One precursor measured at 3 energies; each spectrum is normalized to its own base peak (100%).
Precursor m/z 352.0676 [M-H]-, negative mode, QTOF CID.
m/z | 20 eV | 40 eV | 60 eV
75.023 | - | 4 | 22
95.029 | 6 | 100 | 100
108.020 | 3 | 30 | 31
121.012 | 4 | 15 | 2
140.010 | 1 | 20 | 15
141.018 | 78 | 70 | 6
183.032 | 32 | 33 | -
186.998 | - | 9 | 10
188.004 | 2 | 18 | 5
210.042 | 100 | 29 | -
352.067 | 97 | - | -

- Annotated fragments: 210.042 C10H4N5O-, 183.032 C9H3N4O-, 141.018 C7H6FS-, 140.010 C7H5FS-, 121.012 C7H5S-, 108.020 C4H2N3O-, 75.023 C6H3-
- Top-ranked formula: C17H12FN5OS
- Structure, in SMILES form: CSc1cccc(F)c1C(=O)Nc1cnn(-c2ncccc2C#N)c1
